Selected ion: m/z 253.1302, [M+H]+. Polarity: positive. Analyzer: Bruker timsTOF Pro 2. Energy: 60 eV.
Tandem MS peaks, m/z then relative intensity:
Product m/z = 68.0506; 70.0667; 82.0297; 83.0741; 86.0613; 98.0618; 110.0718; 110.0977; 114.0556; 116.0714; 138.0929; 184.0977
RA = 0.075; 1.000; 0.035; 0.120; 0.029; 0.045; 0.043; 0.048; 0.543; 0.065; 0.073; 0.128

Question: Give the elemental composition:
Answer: C11H16N4O3
Question: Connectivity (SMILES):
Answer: O=C(O)C1CCCN1C(=O)CCCn1cncn1
